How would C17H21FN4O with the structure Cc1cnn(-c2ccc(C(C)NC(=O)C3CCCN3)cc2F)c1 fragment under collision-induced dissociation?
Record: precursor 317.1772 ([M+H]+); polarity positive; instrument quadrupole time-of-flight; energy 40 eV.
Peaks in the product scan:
mz,intensity,formula
70.0653,6,C4H8N+
148.0566,7,C9H7FN+
161.0643,6,C10H8FN+
162.0711,6,C10H9FN+
176.0876,7,C11H11FN+
183.0920,4,C12H11N2+
188.0744,6,C11H9FN2+
203.0985,100,C12H12FN2+
CCS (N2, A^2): 188.1
